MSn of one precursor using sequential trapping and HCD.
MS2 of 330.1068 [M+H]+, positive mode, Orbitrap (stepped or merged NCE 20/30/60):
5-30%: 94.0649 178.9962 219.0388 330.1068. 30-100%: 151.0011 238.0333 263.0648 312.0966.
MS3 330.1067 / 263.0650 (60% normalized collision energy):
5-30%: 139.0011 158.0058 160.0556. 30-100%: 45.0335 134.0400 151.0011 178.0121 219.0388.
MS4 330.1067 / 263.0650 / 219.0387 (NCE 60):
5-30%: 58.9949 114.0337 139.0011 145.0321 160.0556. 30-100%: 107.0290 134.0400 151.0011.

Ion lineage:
C17H17FN3OS+, minus C4H5N gives C13H12FN2OS+, minus C2H4O gives C11H8FN2S+
Question: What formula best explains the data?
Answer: C17H16FN3OS
Question: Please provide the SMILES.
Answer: Cc1nc(C(=O)NCCn2cccc2)c(-c2ccc(F)cc2)s1
